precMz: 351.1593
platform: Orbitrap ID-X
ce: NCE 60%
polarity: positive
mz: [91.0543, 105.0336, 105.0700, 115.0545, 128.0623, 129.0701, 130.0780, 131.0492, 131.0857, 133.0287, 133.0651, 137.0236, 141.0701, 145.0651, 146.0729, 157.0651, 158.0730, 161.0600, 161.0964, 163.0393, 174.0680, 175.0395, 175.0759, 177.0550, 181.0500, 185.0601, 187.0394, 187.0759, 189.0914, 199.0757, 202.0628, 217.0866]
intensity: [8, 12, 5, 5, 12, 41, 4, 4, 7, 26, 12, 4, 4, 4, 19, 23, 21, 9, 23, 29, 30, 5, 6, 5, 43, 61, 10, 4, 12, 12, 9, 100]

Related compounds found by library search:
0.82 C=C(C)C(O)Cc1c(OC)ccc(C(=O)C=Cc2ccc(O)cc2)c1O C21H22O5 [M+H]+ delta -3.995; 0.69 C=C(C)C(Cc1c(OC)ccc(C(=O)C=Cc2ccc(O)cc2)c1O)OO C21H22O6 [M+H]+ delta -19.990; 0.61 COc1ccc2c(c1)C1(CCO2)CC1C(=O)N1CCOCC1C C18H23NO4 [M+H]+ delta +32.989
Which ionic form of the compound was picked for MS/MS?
[M+H]+
Identify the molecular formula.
C22H22O4
Functional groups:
ketone, methoxy, benzene ring
Resolved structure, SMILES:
COc1ccc(C=CC(=O)c2ccc(OC)c3c2OC(C)(C)C=C3)cc1
Library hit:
Millepachine
